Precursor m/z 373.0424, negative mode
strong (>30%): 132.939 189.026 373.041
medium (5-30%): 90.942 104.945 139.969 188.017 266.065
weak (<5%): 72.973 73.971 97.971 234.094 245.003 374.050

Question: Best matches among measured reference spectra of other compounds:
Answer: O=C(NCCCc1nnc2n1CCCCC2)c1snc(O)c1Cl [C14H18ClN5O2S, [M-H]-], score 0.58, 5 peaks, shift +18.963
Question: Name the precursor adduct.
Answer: [M-H]-
Question: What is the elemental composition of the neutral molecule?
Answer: C18H15ClN2O3S
Question: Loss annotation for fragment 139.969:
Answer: C14H14ClO
Question: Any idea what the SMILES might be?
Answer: CC(NC(=O)c1snc(O)c1Cl)c1ccc(Oc2ccccc2)cc1
Question: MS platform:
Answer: Bruker timsTOF Pro 2
Question: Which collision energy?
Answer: 40 eV
Question: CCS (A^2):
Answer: 198.8
